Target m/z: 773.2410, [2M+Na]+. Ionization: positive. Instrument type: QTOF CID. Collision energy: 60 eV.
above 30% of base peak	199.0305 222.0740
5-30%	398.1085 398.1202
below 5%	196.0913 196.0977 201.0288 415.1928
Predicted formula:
C18H21N3O4S
Annotated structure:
COC(=O)CC1(NC(=O)Nc2ncc(-c3ccccc3)s2)CCOCC1
